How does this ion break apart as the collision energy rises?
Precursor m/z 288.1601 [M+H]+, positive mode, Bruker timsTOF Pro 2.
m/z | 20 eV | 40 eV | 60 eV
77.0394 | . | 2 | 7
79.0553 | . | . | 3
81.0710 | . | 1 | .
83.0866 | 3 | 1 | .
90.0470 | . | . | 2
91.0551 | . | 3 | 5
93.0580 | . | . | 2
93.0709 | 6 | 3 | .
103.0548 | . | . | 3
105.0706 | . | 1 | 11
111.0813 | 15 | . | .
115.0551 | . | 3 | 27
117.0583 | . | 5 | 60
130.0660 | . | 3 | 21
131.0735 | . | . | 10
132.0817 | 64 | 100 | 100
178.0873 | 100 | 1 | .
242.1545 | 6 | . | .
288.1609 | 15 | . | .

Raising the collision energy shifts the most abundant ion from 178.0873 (C10H12NO2+) to 132.0817 (C9H10N+).
{"formula": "C17H21NO3", "smiles": "O=C(O)C1CCN(C(=O)CCC2CCC2)c2ccccc21", "name": "1-(3-cyclobutylpropanoyl)-1,2,3,4-tetrahydroquinoline-4-carboxylic acid"}
